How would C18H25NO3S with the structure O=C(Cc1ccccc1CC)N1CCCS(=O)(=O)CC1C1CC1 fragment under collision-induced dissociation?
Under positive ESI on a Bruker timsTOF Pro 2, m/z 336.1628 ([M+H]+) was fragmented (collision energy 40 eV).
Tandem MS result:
119.086, 999 [C9H11+]
173.064, 237 [C8H13O2S+]
91.055, 122 [C7H7+]
117.070, 98 [C9H9+]
190.090, 79 [C8H16NO2S+]
204.139, 35 [C13H18NO+]
131.017, 26 [C5H7O2S+]
103.055, 25 [C8H7+]
Ion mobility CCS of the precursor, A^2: 176.9
